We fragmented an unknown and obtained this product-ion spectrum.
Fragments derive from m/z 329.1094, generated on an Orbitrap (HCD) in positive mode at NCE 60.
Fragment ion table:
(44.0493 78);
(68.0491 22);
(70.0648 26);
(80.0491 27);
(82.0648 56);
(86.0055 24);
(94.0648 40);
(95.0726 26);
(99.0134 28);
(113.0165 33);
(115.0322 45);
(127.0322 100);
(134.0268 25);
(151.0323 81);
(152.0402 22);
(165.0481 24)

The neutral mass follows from [M+H]+ as 329.1094 - 1.0073 = 328.1021 Da.
Accurate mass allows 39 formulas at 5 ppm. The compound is C13H20N4O2S2 (-2.0 ppm, 6 rings plus double bonds).
Annotated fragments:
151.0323 C7H7N2S+, loss of C6H14N2O2S
127.0322 C5H7N2S+, loss of C8H14N2O2S
115.0322 C4H7N2S+, loss of C9H14N2O2S
113.0165 C4H5N2S+, loss of C9H16N2O2S
94.0648 C6H8N+, loss of C7H13N3O2S2
82.0648 C5H8N+, loss of C8H13N3O2S2
44.0493 C2H6N+, loss of C11H15N3O2S2
ID: O=S(=O)(N1CCCC1)N1CC2CN(c3nccs3)CC2C1  FORMULA: C13H20N4O2S2
